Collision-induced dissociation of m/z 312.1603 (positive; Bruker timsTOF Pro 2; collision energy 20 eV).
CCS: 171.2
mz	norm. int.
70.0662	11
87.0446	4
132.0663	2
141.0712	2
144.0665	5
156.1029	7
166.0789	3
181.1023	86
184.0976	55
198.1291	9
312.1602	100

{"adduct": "[M+H]+", "neutral_mass": "311.1521", "formula": "C19H21NO3", "smiles": "O=C(C1COCCO1)N1CCCC1c1cccc2ccccc12"}
